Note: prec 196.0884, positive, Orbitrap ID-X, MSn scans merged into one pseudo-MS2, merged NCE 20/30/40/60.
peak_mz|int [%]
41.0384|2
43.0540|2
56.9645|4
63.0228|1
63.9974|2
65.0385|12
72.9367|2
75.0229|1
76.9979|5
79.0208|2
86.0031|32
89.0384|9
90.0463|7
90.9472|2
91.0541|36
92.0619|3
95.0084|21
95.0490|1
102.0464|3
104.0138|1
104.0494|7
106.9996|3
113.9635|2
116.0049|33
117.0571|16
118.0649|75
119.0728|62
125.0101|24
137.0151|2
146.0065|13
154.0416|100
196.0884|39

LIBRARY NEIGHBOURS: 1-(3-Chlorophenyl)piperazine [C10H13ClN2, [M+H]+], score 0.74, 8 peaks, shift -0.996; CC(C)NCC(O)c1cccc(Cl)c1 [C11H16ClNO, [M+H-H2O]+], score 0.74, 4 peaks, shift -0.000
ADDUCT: [M+H-H2O]+
FORMULA: C11H16ClNO
SMILES: CC(C)NCC(O)c1ccccc1Cl
NAME: Clorprenaline
